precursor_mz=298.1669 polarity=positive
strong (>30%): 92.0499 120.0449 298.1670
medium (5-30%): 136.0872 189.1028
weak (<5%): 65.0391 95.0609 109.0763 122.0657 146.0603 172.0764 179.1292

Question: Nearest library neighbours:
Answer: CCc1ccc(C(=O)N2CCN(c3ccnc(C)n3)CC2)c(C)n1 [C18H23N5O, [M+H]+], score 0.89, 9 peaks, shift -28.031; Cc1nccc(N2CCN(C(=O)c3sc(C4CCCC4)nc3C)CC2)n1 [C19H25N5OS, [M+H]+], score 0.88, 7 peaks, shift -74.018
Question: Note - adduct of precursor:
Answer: [M+H]+
Question: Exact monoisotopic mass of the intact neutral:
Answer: 297.1590
Question: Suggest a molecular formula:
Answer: C16H19N5O
Question: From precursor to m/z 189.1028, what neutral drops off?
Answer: C5H7N3
Question: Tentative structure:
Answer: Cc1nccc(N2CCN(C(=O)c3cccnc3C)CC2)n1
Question: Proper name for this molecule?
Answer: 2-methyl-4-[4-(2-methylpyridine-3-carbonyl)piperazin-1-yl]pyrimidine
Question: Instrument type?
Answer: Bruker timsTOF Pro 2
Question: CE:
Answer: 20/40/60 eV combined
Question: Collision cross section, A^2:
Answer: 176.1
